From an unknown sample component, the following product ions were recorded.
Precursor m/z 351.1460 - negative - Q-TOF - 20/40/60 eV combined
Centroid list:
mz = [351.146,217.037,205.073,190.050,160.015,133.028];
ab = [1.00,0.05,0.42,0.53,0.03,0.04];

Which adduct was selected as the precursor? [M-H]-
Formula, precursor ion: C19H19N4O3-
Which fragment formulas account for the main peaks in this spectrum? 217.037 C9H5N4O3-; 205.073 C9H9N4O2-
Which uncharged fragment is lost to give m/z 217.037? C10H14
Assigned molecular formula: C19H20N4O3
Resolved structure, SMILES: c1(=O)c2cc(NC(=O)CCCc3ccccc3)cnc2n(C)c(=O)n1C
